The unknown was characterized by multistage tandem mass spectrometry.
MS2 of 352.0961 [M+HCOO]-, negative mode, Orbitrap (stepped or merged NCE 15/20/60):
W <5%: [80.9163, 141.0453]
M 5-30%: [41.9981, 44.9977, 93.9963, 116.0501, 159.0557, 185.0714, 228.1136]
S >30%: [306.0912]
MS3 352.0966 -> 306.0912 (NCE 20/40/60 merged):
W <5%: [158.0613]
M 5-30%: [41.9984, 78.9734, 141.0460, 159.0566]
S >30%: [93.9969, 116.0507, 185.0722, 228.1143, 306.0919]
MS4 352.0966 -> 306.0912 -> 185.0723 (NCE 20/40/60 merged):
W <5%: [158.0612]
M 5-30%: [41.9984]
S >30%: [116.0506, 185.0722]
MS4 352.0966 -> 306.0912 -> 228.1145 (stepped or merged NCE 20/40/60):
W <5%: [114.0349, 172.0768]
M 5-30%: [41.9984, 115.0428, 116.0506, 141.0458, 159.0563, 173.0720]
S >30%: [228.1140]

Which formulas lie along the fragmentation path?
C15H18N3O5S- -(CH2O2)-> C14H16N3O3S- -(C3H7NO2S)-> C11H9N2O-
C15H18N3O5S- -(CH2O2)-> C14H16N3O3S- -(CH2O2S)-> C13H14N3O-
Question: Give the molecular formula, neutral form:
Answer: C14H17N3O3S
Question: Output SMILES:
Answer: C(=O)(c1cccc2cc[nH]c12)N1CCN(S(C)(=O)=O)CC1
